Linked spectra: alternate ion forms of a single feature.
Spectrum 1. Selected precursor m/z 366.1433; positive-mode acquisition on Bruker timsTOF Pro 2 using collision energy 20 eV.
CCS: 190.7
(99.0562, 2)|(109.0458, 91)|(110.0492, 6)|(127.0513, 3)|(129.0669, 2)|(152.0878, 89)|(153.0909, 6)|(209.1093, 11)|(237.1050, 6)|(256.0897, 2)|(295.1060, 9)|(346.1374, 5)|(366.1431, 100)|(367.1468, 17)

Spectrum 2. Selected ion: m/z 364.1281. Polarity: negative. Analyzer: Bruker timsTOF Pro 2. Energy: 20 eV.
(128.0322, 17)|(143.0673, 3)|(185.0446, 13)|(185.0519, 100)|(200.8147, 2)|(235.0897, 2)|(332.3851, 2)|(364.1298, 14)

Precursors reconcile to 365.1360 from 366.1433 as [M+H]+; 365.1354 from 364.1281 as [M-H]-.
formula: C18H18F3N3O2
fragments: from the [M+H]+ precursor, 346.1374 C18H18F2N3O2+; 237.1050 C12H14FN2O2+
name: N-{[(3,4-difluorophenyl)carbamoyl]methyl}-2-{[(4-fluorophenyl)methyl](methyl)amino}acetamide
smiles: CN(CC(=O)NCC(=O)Nc1ccc(F)c(F)c1)Cc1ccc(F)cc1
